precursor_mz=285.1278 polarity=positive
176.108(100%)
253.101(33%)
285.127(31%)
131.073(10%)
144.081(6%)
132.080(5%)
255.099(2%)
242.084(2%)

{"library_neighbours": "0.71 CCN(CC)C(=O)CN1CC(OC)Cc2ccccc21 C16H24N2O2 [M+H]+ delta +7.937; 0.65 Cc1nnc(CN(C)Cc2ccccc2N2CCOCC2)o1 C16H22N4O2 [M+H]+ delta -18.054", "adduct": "[M+H]+", "formula": "C13H20N2O3S", "fragments": "253.101 C12H17N2O2S+, 176.108 C11H14NO+, 144.081 C10H10N+, 132.080 C9H10N+, 131.073 C9H9N+", "rdbe": "5", "groups": "methoxy; aniline nitrogen; sulfonamide; benzene ring", "smiles": "COCCN1CCc2ccc(S(=O)(=O)N(C)C)cc21", "instrument": "Bruker timsTOF Pro 2", "collision_energy": "20 eV", "ccs": "167.5"}
